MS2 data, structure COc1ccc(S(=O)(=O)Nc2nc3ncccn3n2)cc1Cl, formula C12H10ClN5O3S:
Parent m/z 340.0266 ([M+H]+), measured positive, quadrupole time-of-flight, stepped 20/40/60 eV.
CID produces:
> 30 % at m/z 135.0550 / 340.0273 [C12H11ClN5O3S+].
5–30 % at m/z 77.0388 [C6H5+] / 80.0371 / 95.0485 / 111.0004 / 125.9874 / 134.0470 [C5H4N5+] / 141.0112 / 181.0175 / 198.0088 [C5H4N5O2S+] / 224.0573 / 239.0802 / 274.0497.
≤ 5 % at m/z 142.0175 / 157.0061.
